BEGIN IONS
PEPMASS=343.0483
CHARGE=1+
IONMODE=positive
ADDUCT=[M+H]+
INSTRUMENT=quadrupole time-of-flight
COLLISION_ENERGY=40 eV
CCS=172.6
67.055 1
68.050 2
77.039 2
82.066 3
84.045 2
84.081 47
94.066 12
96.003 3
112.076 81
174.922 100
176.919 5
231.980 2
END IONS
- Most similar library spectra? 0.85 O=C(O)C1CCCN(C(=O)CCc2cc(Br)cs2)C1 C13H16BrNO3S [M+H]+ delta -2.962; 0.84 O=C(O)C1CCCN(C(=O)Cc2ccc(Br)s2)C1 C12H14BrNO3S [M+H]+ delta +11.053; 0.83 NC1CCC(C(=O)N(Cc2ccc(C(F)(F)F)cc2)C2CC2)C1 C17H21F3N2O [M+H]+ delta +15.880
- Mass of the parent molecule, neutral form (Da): 342.0401
- What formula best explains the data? C14H19BrN2OS
- Give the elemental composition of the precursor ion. C14H20BrN2OS+
- Fragment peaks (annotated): 174.922 C5H4BrS+, 112.076 C6H10NO+, 96.003 C5H4S+, 94.066 C6H8N+, 84.081 C5H10N+
- Are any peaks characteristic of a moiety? 84.081 = tetrahydropyridinium (piperidine type)
- Resolved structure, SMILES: O=C(C1CCNCC1)N(Cc1csc(Br)c1)C1CC1
